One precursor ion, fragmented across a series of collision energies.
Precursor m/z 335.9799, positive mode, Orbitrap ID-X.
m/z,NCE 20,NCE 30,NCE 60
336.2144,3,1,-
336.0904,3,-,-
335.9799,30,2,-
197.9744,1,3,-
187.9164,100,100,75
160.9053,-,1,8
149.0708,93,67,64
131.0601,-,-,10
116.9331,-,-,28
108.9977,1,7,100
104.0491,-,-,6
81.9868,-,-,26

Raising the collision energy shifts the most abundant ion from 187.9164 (C5H3BrNS+) to 108.9977 (C5H3NS+).
ADDUCT: [M+H]+
FRAGMENTS: 187.9164 C5H3BrNS+; 149.0708 C8H9N2O+; 131.0601 C8H7N2+; 108.9977 C5H3NS+; 81.9868 C4H2S+
FORMULA: C13H10BrN3OS
SMILES: Cc1cc(C)n(N=Cc2ccc(Br)s2)c(=O)c1C#N
NAME: 1-{[(5-bromo-2-thienyl)methylene]amino}-4,6-dimethyl-2-oxo-1,2-dihydro-3-pyridinecarbonitrile
